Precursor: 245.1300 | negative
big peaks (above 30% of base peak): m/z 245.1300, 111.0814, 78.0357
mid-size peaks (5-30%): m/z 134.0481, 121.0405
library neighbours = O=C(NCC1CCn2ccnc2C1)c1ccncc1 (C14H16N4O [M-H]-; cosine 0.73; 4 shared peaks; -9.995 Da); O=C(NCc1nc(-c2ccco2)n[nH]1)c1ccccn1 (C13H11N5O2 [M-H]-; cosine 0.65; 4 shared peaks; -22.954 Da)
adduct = [M-H]-
neutral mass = 246.1368
candidate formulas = C14H18N2O2 (+1.8 ppm), C11H19FN2O3 (-2.8 ppm), C13H23ClO2 (-5.6 ppm), C9H18F4N2O (+7.1 ppm); 8 CHNOPSFCl formulas within 10 ppm
formula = C14H18N2O2
fragments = 134.0481 C7H6N2O-; 121.0405 C6H5N2O-; 111.0814 C7H11O-; 78.0357 C5H4N-
smiles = C1(CNC(=O)c2ccncc2)CCOC1C(=C)C
instrument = Bruker timsTOF Pro 2
collision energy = stepped 20/40/60 eV
ccs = 159.6
